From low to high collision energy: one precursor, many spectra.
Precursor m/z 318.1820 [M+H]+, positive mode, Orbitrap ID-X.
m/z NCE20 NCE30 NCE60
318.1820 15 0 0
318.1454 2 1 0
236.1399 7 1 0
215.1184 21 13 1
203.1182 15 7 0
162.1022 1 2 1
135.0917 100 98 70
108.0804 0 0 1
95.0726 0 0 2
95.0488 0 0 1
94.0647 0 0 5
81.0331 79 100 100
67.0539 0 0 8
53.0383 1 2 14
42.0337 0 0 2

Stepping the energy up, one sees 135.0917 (C8H11N2+) lose its lead to 81.0331 (C5H5O+).
Formula: C17H23N3O3
Smiles: CCOCC(=O)N(Cc1ccco1)Cc1nn(C)c2c1CCC2
